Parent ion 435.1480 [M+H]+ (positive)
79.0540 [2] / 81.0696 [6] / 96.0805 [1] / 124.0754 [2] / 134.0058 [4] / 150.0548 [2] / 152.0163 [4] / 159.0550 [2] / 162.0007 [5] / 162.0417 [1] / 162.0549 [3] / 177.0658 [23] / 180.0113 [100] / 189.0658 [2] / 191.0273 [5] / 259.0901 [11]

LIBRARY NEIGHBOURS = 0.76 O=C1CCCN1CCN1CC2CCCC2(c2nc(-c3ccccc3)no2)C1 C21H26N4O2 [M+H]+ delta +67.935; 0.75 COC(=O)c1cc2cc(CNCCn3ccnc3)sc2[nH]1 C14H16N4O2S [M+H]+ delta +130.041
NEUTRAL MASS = 434.1413
CANDIDATE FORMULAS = C23H22N4O3S (-1.2 ppm), C18H28ClF4O3P (+1.5 ppm), C19H31Cl2F3OS (-4.0 ppm), C14H29F2N4O3PS2 (+4.7 ppm); 113 CHNOPSFCl formulas within 5 ppm
FORMULA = C23H22N4O3S
FRAGMENTS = 259.0901 C14H15N2OS+; 177.0658 C9H9N2O2+; 81.0696 C6H9+
NAME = 3-{[1-(1,3-benzothiazole-2-carbonyl)piperidin-4-yl]methyl}-7-methoxy-3,4-dihydroquinazolin-4-one
SMILES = COc1ccc2c(=O)n(CC3CCN(C(=O)c4nc5ccccc5s4)CC3)cnc2c1
INSTRUMENT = Orbitrap ID-X
COLLISION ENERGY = NCE 60
